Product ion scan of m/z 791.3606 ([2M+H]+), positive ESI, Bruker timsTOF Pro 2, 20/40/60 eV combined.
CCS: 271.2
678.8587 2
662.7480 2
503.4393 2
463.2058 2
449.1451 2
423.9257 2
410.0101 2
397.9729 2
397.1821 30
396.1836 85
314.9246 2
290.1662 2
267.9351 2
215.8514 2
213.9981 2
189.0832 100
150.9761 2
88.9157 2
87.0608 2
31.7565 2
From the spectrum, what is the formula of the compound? C21H22FN5O2. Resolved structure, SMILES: C(NC(=O)c1cc(N2CCOCC2)ccn1)(c1ccccc1F)c1nccn1C.
